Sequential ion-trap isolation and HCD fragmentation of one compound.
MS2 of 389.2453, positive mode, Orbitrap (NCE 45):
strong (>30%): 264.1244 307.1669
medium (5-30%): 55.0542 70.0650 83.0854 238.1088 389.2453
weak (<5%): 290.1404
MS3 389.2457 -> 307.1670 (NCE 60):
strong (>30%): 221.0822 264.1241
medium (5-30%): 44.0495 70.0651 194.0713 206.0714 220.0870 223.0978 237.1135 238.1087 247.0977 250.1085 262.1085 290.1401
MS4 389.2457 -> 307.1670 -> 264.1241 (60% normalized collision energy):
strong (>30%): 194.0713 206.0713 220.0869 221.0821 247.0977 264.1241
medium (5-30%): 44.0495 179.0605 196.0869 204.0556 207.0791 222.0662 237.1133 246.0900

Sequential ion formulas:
C23H29N6+ -(C6H10)-> C17H19N6+ -(C2H5N)-> C15H14N5+
{"adduct": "[M+H]+", "formula": "C23H28N6", "smiles": "c1cc2c(N3CCNCC3)nc(-c3ccnc(NC4CCCCC4)c3)cc2cn1"}
